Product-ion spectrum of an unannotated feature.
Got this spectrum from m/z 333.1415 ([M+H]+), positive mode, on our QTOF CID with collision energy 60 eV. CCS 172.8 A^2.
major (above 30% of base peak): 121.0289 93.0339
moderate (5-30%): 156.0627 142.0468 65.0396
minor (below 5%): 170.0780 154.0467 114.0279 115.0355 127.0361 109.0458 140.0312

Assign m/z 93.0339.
C6H5O+
Give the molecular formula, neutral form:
C18H18F2N2O2
Which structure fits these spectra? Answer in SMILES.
O=C(c1ccccc1O)N1CCCN(c2ccc(F)c(F)c2)CC1
